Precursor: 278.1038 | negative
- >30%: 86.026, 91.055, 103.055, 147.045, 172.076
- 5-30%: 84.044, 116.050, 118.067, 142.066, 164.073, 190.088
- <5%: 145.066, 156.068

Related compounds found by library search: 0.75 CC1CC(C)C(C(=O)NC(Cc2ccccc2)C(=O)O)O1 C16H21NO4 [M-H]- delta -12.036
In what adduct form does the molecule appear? [M-H]-
Candidate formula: C14H17NO5
Moieties: carboxylic acid; amide; benzene ring
Tentative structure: O=C(O)C(Cc1ccccc1)NC(=O)C1COCCO1
Instrument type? Bruker timsTOF Pro 2
Energy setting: 40 eV
CCS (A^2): 166.7
